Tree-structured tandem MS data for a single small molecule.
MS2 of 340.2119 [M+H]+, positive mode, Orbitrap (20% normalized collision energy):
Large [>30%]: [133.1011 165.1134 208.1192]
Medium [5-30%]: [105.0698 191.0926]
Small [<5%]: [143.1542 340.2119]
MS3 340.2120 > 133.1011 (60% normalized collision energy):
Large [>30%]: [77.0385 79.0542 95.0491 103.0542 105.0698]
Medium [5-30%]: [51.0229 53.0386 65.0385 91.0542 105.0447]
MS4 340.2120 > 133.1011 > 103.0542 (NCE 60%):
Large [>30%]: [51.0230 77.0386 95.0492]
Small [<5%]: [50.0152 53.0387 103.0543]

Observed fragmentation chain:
C19H26N5O+ -(C9H13N5O)-> C10H13+ -(C2H6)-> C8H7+
{"formula": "C19H25N5O", "smiles": "CCC(NC(=O)N1CCN(c2cccnn2)CC1)c1ccc(C)cc1"}
